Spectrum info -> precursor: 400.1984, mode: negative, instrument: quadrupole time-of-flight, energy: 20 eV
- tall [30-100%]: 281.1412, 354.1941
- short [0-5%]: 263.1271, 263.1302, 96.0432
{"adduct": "[M+HCOO]-", "neutral_mass": "355.2008", "candidate_formulas": "C11H29N7O4S (+0.1 ppm), C19H33NOS2 (-0.4 ppm), C19H25N5O2 (-1.8 ppm), C10H27FN9O2P (-2.1 ppm), C11H26FN7O5 (+6.3 ppm); 31 CHNOPSFCl formulas within 10 ppm", "formula": "C19H25N5O2", "fragments": "354.1941 C19H24N5O2-, 281.1412 C16H17N4O-, 263.1302 C16H15N4-", "neutral_losses": "CH2O2 (formic acid from the adduct) to 354.1941", "smiles": "CNC(=O)CC1(O)CCCN(c2nc(-c3cccnc3)nc(C)c2C)C1"}
